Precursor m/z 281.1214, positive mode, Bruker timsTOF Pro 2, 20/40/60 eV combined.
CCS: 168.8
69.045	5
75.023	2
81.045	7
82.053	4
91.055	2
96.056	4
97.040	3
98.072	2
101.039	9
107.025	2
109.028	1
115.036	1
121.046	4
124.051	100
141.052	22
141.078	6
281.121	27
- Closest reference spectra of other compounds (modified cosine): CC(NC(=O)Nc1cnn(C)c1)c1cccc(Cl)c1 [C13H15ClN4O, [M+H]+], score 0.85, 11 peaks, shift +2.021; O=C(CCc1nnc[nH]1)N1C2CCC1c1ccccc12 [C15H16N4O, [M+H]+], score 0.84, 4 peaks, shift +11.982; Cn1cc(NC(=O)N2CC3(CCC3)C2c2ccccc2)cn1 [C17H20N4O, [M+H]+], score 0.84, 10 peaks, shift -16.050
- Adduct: [M+H]+
- Which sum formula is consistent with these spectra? C13H14F2N4O
- Main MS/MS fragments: 141.078 C5H9N4O+; 141.052 C8H7F2+; 124.051 C5H6N3O+; 81.045 C4H5N2+; 69.045 C3H5N2+
- Functional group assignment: urea; benzene ring; pyrazole; aryl fluoride
- Any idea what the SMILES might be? CC(NC(=O)Nc1cnn(C)c1)c1ccc(F)c(F)c1
